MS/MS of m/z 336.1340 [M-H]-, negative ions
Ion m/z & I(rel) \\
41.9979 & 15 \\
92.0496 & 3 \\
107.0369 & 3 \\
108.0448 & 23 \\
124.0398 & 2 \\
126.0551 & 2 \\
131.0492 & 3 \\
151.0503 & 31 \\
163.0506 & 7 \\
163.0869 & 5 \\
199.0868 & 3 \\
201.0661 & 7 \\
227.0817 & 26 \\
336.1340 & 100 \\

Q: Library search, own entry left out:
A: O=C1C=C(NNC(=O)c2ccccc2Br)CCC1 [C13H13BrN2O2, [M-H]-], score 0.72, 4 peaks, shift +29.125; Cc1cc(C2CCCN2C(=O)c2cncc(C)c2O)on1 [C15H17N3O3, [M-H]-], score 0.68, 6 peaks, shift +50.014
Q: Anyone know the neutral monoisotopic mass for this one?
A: 337.1426
Q: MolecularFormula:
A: C19H19N3O3
Q: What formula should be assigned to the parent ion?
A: C19H18N3O3-
Q: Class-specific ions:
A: 41.9979 = cyanate
Q: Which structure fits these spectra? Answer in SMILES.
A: Cc1ccc(-c2nc(CCNC(=O)c3ccc(=O)n(C)c3)co2)cc1
Q: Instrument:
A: Orbitrap ID-X
Q: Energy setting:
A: NCE 20/30/60 merged
